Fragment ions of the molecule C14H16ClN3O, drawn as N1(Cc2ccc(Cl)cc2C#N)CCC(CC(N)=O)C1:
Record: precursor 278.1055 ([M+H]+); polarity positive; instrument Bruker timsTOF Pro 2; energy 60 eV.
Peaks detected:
99.0002; 28 | 114.0345; 219 | 115.0420; 113 | 117.0579; 31 | 123.0002; 643 | 150.0111; 999
CCS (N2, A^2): 163.9
